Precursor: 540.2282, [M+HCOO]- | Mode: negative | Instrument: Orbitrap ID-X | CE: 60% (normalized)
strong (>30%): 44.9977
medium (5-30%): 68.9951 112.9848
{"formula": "C26H33N5O3S", "smiles": "CC1CCN(S(=O)(=O)c2ccc3c(ccn3CCC(=O)N3CCN(c4ccccn4)CC3)c2)CC1", "name": "3-{5-[(4-METHYLPIPERIDIN-1-YL)SULFONYL]-1H-INDOL-1-YL}-1-[4-(PYRIDIN-2-YL)PIPERAZIN-1-YL]PROPAN-1-ONE"}
